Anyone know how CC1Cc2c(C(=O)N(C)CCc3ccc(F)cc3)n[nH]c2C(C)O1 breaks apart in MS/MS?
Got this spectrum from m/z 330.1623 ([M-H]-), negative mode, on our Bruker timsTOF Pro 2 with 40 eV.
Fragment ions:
80.0504;2.5 / 107.0614;100.0 <C6H7N2-> / 151.0875;6.7 <C8H11N2O-> / 164.0831;84.7 <C8H10N3O-> / 208.1091;22.6 <C10H14N3O2->.
